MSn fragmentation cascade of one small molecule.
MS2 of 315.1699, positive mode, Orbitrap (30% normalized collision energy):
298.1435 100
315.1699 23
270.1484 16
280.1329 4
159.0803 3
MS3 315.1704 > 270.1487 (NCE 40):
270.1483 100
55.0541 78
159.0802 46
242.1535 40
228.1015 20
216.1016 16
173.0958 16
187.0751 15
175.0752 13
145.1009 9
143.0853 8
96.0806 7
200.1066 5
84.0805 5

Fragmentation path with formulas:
C18H23N2O3+ -(CH3NO)-> C17H20NO2+
Adduct	[M+H]+
Formula	C18H22N2O3
Class	Coumarins and derivatives
Smiles	c1(C)c(C)ccc2c(CN3CCC(C(N)=O)CC3)cc(=O)oc12
